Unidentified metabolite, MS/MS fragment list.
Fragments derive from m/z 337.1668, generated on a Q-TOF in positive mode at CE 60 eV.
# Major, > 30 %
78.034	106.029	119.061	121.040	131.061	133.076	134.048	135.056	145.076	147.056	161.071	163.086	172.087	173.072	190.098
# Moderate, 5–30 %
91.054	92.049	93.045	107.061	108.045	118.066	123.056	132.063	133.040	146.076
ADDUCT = [M+H]+
FORMULA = C19H20N4O2
SMILES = CC1CN(c2ncccc2C(=O)N2CCc3ccccc32)CC(=O)N1
